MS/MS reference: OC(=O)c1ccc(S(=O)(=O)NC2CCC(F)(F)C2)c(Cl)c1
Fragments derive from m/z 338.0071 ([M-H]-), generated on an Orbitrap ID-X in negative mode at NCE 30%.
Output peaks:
peaks = [(82.9602,3),(98.0406,5),(126.0110,2),(174.9619,32),(189.9728,77),(210.0481,4),(238.0339,4),(254.0043,11),(258.0400,4),(274.0103,66),(274.0454,2),(294.0166,100)]
